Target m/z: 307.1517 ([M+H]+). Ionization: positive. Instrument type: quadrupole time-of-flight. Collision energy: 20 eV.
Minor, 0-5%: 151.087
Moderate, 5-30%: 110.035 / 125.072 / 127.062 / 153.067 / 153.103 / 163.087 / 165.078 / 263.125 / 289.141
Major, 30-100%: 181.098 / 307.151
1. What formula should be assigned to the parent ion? C13H19N6O3+
2. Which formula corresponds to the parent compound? C13H18N6O3
3. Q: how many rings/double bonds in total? 8
4. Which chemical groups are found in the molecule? amide; pyrazole
5. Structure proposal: CCn1cc(OC2COCC2NC(=O)c2cnn(C)n2)cn1
